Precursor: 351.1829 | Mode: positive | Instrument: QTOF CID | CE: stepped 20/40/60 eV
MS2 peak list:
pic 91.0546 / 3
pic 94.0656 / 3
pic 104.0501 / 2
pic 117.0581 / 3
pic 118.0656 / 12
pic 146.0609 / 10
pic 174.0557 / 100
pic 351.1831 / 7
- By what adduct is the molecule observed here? [M+H]+
- Give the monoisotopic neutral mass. 350.1743
- Write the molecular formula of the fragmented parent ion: C20H23N4O2+
- Assign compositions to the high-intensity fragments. 174.0557 C10H8NO2+; 146.0609 C9H8NO+; 118.0656 C8H8N+; 117.0581 C8H7N+; 91.0546 C7H7+
- Can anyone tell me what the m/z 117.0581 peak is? C8H7N+
- Single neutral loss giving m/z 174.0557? C10H15N3
- Class-specific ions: 91.0546 = benzyl/tropylium
- Suggest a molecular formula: C20H22N4O2
- double_bond_equivalents: 12
- Which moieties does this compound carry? amide; lactam; tertiary amine; benzene ring; pyridine; piperazine
- Structure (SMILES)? c1cncc(CN2CCN(C(=O)c3ccc4c(c3)CCC(=O)N4)CC2)c1
